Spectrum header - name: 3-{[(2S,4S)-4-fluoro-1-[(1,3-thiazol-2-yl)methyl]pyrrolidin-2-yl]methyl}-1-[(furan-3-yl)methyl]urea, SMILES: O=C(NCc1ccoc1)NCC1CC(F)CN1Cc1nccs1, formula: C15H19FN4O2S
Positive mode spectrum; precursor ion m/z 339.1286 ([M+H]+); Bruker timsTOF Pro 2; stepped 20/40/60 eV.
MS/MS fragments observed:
                  m/z    Relative intensity            annotation
               81.034                    41
               82.066                    22                C5H8N+
               94.066                    35
               98.007                   388
              102.072                    66               C5H9FN+
              111.092                    20              C6H11N2+
              114.072                    35               C6H9FN+
              131.099                    52             C6H12FN2+
              157.078                   267            C7H10FN2O+
              199.071                    82            C9H12FN2S+
              216.097                    97            C9H15FN3S+
              222.070                    29
              242.077                  1000          C10H13FN3OS+
              339.130                   109         C15H20FN4O2S+
CCS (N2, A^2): 174.4
